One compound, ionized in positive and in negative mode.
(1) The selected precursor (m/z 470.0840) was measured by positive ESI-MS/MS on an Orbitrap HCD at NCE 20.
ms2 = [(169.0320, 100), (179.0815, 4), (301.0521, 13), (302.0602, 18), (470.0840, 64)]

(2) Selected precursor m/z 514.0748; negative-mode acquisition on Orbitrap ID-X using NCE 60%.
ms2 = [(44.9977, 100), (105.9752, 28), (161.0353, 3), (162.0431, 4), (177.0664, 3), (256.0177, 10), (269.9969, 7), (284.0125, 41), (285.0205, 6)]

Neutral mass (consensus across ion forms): 469.0767 from 470.0840 as [M+H]+; 469.0766 from 514.0748 as [M+HCOO]-
1. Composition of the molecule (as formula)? C22H19N3O5S2
2. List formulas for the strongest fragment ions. from the [M+H]+ precursor, 179.0815 C9H11N2O2+; 169.0320 C8H9O2S+
3. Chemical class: Benzimidazoles
4. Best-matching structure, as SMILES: COc1cc2ncn(-c3cc(OCc4ccccc4S(C)(=O)=O)c(C#N)s3)c2cc1OC
